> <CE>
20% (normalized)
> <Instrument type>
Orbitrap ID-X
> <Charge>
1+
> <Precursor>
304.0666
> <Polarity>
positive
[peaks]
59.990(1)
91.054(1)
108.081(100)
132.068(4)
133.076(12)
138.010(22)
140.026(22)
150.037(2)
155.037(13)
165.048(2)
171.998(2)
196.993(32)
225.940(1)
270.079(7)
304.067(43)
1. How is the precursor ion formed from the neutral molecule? [M+H]+
2. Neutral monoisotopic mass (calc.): 303.0597
3. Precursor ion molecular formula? C15H15ClN3S+
4. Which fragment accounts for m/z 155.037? C7H8ClN2+
5. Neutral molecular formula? C15H14ClN3S
6. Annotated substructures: aniline nitrogen; benzene ring; aryl chloride
7. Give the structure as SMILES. Cc1ccc(NC(=S)NN=Cc2ccccc2Cl)cc1
